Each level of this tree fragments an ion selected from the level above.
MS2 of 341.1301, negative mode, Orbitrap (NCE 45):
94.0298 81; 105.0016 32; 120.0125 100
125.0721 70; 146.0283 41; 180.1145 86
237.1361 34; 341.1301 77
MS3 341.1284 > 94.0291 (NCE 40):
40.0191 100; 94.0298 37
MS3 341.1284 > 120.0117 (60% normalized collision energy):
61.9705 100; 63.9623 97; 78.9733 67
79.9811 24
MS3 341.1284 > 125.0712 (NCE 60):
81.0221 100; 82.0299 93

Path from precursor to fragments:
C14H21N4O4S- -(C11H15N3O2)-> C3H6NO2S-
adduct	[M-H]-
formula	C14H22N4O4S
name	N-[1-(1,3-dimethyl-2,4-dioxo-1,2,3,4-tetrahydropyrimidin-5-yl)piperidin-4-yl]cyclopropanesulfonamide
smiles	Cn1cc(N2CCC(NS(=O)(=O)C3CC3)CC2)c(=O)n(C)c1=O
